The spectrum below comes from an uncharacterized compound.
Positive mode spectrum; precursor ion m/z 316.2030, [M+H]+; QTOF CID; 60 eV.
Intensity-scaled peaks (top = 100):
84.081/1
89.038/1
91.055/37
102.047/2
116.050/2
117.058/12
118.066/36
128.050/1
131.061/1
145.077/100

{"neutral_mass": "315.1947", "formula": "C18H25N3O2", "rdbe": "8", "smiles": "CCC1CN(C(=O)Cc2nn(C)c3ccccc23)CC(CC)O1"}
